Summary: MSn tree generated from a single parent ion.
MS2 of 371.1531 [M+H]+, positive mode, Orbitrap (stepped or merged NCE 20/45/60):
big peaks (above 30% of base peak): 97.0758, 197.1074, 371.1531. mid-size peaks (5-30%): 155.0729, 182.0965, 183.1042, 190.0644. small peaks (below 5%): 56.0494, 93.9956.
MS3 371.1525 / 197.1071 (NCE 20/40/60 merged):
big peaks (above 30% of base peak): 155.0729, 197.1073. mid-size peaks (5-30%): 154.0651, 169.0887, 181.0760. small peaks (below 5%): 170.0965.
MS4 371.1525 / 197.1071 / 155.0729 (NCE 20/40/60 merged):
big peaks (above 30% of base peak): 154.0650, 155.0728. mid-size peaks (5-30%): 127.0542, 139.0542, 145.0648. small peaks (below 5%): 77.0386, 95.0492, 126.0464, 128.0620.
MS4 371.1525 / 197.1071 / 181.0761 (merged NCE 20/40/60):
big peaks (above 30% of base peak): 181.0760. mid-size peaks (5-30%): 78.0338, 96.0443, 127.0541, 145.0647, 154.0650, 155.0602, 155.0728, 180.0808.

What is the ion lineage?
C19H23N4O2S+, minus C6H10N2O2S gives C13H13N2+, minus C2H4N gives C11H9N+
C19H23N4O2S+, minus C6H10N2O2S gives C13H13N2+, minus CH4 gives C12H9N2+
Question: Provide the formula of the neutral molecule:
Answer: C19H22N4O2S
Question: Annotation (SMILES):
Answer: Cc1cnn(C)c1S(=O)(=O)N(C)C(C)c1cccc(-c2ccncc2)c1
